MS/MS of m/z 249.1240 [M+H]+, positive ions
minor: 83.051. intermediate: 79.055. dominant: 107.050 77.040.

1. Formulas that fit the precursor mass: C10H17FN2O4 (-2.1 ppm), C13H16N2O3 (+2.5 ppm), C11H18F2N2S (+3.4 ppm); 11 CHNOPSFCl formulas within 10 ppm
2. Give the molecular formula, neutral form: C13H16N2O3
3. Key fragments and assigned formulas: 107.050 C7H7O+; 79.055 C6H7+; 77.040 C6H5+
4. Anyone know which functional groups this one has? imide, phenol, urea, benzene ring
5. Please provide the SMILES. CC1NC(=O)N(Cc2cccc(O)c2)C(=O)C1C
6. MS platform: Bruker timsTOF Pro 2
7. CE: 40 eV
8. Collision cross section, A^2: 154.0
